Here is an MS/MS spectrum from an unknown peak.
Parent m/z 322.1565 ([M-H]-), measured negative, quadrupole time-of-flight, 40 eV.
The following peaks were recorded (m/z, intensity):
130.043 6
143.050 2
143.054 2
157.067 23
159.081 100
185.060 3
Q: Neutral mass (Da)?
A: 323.1634
Q: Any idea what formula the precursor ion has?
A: C19H20N3O2-
Q: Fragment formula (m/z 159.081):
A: C11H11O-
Q: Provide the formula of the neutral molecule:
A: C19H21N3O2
Q: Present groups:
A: amide, benzene ring, pyrazole
Q: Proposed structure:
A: O=C(Nc1cnn(CC2CC2)c1)C1CC12CCOc1ccccc12
